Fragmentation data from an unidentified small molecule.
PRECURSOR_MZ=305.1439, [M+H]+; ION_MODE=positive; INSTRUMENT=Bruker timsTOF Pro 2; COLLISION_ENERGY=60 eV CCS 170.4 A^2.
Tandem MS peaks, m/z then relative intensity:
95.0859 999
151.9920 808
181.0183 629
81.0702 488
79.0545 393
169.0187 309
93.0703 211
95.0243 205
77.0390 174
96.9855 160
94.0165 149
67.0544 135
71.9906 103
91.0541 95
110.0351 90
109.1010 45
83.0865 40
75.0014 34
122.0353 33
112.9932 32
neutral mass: 304.1358
precursor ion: C15H21N4OS+
fragments: 181.0183 C6H5N4OS+, 151.9920 C5H2N3OS+, 95.0859 C7H11+, 81.0702 C6H9+, 79.0545 C6H7+
formula: C15H20N4OS
rdbe: 8
groups: aniline nitrogen; piperidine
smiles: c1cc(-c2nnc(N3CCCC4(CCCCC4)C3)s2)no1
